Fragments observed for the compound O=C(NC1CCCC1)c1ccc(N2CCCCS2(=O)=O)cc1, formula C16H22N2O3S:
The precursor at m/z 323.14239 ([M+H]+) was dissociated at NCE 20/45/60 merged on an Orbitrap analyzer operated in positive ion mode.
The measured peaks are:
69.06970(55) [C5H9+]
106.06497(441) [C7H8N+]
132.04433(53) [C8H6NO+]
146.09625(25) [C10H12N+]
148.11192(240) [C10H14N+]
149.07083(117) [C8H9N2O+]
174.09138(62) [C11H12NO+]
191.11781(58) [C11H15N2O+]
212.07395(28) [C10H14NO2S+]
238.05326(401) [C11H12NO3S+]
255.07977(356) [C11H15N2O3S+]
323.14233(999) [C16H23N2O3S+]
